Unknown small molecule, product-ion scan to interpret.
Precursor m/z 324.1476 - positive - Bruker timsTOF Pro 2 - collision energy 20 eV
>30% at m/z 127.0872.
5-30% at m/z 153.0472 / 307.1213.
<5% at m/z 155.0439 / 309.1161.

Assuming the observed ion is [M+H]+, M is 324.1476 - 1.0073 = 323.1403 Da.
Q: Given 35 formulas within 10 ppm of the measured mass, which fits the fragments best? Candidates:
C11H19F2N5O4 -0.6 ppm, 97%
C16H22ClN3O2 +0.8 ppm, 97%
C15H22N3O3P +1.4 ppm, 97%
While C16H22ClN3O2 and C11H19F2N5O4 explain an equal share of the peaks, the assignment goes to C16H22ClN3O2 (+0.8 ppm, RDBE 7).
Product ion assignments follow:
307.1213 C16H20ClN2O2+, loss of ammonia (H3N)
153.0472 C9H10Cl+, loss of C7H13N3O2
127.0872 C6H11N2O+, loss of C10H12ClNO
For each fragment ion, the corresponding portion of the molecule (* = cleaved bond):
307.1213 *C(=O)N1CCC(NC(=O)C(C)Cc2ccccc2Cl)CC1
153.0472 *C(C)Cc1ccccc1Cl
127.0872 *C1CCN(C(N)=O)CC1
Confirmed: CC(Cc1ccccc1Cl)C(=O)NC1CCN(C(N)=O)CC1 (C16H22ClN3O2).
